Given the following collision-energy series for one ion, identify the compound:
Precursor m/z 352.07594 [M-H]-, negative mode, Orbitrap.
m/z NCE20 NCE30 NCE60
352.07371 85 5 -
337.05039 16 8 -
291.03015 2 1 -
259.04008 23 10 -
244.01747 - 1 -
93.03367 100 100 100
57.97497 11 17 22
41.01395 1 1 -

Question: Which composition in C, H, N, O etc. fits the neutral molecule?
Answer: C18H15N3O3S
Question: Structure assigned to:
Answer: 2-[2-(Phenoxymethyl)thiazolo[3,2-b][1,2,4]triazol-6-yl]-4-methoxyphenol
Question: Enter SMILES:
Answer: COc1ccc(O)c(-c2csc3nc(COc4ccccc4)nn23)c1
